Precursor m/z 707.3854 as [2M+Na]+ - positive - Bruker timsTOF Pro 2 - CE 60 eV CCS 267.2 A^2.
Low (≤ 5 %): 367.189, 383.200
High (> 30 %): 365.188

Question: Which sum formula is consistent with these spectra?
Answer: C17H30N2O3S
